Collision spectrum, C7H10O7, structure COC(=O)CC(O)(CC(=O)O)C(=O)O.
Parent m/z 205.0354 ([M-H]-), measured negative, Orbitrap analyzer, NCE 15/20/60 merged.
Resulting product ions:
mz,height
41.0029,0.13
57.0342,0.03
67.0186,0.11
73.0292,0.03
87.0084,0.36
111.0083,1.00
143.0346,0.22
173.0087,0.06
205.0345,0.24
